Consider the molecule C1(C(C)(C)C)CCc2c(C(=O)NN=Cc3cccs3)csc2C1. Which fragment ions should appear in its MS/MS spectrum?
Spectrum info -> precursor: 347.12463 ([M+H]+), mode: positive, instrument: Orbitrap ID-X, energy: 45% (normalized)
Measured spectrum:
strong (>30%): 97.01045 [C5H5S+] 110.00568 [C5H4NS+] 153.01147 [C6H5N2OS+] 195.12004 [C12H19S+] 221.09927 [C13H17OS+]
medium (5-30%): 57.06984 [C4H9+] 220.11533 [C13H18NS+]
weak (<5%): 111.02611 [C6H7S+] 263.12103 [C14H19N2OS+] 347.12347 [C18H23N2OS2+]
